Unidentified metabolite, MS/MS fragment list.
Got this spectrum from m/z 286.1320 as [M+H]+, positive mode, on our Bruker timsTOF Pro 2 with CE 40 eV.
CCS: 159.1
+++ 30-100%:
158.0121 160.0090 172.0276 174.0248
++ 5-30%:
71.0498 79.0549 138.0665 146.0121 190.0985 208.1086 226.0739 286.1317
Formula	C13H20ClN3O2
Smiles	CCCOC1CCCN(c2cn[nH]c(=O)c2Cl)CC1
Name	4-chloro-5-(4-propoxyazepan-1-yl)-2,3-dihydropyridazin-3-one
